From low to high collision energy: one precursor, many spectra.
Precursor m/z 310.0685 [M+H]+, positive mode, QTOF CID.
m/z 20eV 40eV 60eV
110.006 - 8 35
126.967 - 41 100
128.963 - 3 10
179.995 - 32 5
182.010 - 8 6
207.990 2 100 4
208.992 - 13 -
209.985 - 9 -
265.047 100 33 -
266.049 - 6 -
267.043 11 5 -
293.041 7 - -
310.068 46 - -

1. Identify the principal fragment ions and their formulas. 265.047 C12H13N2OS2+, 207.990 C9H6NOS2+, 179.995 C8H6NS2+, 110.006 C5H4NS+
2. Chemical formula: C13H15N3O2S2
3. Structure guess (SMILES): Cc1nc(-c2ccsc2)sc1C(=O)NC(C)(C)C(N)=O
